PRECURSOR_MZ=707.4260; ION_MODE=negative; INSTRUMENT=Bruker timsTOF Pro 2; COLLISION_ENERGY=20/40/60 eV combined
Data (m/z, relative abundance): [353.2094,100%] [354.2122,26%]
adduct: [2M-H]-
neutral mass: 354.2168
formula: C19H26N6O
